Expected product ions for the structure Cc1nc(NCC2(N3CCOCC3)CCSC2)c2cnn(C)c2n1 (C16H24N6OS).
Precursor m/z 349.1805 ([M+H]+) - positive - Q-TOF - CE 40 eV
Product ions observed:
small, up to 5%:
65.039, 88.075 [C4H10NO+], 147.067 [C7H7N4+], 172.079 [C8H14NOS+], 178.108 [C8H12N5+]
medium, 5 to 30%:
100.076 [C5H10NO+], 101.022, 140.107 [C8H14NO+], 164.093 [C7H10N5+], 176.093 [C8H10N5+], 186.095 [C9H16NOS+], 262.112 [C12H16N5S+]
large, over 30%:
99.027 [C5H7S+]
